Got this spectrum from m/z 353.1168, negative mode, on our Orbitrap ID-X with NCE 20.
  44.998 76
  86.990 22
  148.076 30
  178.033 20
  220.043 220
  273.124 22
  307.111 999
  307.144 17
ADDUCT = [M+HCOO]-
FORMULA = C15H20N2O3S
FRAGMENTS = 307.111 C15H19N2O3S-; 220.043 C11H10NO2S-; 148.076 C9H10NO-
RDBE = 7
SMILES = Cc1ccc(NC(=O)CSCC(=O)N2CCOCC2)cc1
